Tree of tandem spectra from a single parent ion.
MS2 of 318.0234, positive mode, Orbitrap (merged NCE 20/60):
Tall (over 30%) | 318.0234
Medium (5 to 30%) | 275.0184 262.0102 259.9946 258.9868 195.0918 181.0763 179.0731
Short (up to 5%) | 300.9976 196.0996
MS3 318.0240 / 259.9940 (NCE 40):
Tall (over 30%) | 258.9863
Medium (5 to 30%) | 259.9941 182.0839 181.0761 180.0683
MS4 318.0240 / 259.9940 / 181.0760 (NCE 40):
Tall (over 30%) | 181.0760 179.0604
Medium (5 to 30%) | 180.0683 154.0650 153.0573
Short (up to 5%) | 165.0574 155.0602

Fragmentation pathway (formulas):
C14H13BrN3O+, minus C2H4NO gives C12H9BrN2+, minus Br gives C12H9N2+
{"adduct": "[M+H]+", "formula": "C14H12BrN3O", "name": "6-(2-amino-5-bromopyridin-3-yl)-3,4-dihydroisoquinolin-1(2H)-one", "smiles": "Nc1ncc(Br)cc1-c1ccc2c(c1)CCNC2=O"}
